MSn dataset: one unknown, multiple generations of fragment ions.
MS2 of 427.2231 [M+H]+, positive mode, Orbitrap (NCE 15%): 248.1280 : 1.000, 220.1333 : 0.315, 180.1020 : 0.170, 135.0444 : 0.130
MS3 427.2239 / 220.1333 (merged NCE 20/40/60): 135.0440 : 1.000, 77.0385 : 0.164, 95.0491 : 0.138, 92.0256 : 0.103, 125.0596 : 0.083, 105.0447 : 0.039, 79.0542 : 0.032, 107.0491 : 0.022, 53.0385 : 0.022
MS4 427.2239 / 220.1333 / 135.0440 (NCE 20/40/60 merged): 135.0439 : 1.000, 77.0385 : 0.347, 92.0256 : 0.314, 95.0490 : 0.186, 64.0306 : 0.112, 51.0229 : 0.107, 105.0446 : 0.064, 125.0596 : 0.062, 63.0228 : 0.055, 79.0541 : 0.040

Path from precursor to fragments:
C24H31N2O5+, minus C11H13NO3 gives C13H18NO2+, minus C5H11N gives C8H7O2+
Determine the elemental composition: C24H30N2O5
Suggested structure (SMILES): COC(=O)C(Cc1ccccc1)NC(=O)C(CC(C)C)NC(=O)c1ccc(OC)cc1
